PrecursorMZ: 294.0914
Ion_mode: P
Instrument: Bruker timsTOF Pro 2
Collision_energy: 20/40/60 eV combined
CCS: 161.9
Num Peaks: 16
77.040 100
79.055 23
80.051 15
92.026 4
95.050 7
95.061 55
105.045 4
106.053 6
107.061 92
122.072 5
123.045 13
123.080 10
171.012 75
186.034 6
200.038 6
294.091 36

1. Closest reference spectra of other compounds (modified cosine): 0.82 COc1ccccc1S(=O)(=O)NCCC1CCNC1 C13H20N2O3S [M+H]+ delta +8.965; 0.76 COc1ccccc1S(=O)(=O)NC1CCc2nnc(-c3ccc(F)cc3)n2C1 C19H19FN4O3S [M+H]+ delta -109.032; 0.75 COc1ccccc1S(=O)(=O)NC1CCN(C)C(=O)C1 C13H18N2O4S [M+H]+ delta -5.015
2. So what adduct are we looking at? [M+H]+
3. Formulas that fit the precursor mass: C13H15N3O3S (+2.4 ppm), C11H17F2N3S2 (+3.2 ppm), C6H18ClFN5O3P (+7.3 ppm); 42 CHNOPSFCl formulas within 10 ppm
4. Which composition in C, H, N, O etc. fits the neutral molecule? C13H15N3O3S
5. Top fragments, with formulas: 171.012 C7H7O3S+, 107.061 C6H7N2+, 106.053 C6H6N2+, 95.061 C5H7N2+, 95.050 C6H7O+, 80.051 C5H6N+, 79.055 C6H7+, 77.040 C6H5+
6. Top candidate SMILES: COc1ccccc1S(=O)(=O)N1CC(c2cc[nH]n2)C1
7. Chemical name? 3-[1-(2-methoxybenzenesulfonyl)azetidin-3-yl]-1H-pyrazole
